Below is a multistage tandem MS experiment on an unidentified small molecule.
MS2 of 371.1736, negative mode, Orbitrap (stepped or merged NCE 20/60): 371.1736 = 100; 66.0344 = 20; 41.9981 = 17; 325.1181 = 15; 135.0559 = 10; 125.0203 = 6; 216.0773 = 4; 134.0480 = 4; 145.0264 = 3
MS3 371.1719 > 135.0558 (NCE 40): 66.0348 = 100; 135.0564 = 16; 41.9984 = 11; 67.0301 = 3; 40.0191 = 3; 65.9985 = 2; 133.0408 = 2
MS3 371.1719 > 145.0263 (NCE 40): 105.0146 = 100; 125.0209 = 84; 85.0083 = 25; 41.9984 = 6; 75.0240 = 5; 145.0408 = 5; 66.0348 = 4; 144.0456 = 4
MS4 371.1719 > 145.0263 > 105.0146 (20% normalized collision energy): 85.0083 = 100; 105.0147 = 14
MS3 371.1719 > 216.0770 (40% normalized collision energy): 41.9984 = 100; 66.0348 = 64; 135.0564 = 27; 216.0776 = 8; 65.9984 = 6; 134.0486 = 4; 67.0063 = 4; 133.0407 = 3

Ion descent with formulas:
C19H23N4O4- -(C12H16N2O3)-> C7H7N2O-
C19H23N4O4- -(C8H13NO2)-> C11H10N3O2-
Adduct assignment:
[M-H]-
Which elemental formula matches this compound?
C19H24N4O4
Structure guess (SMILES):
C1CC1c1nc(C(=O)N2CC3COCC3(C(=O)N3CCCC3)C2)cc(=O)[nH]1
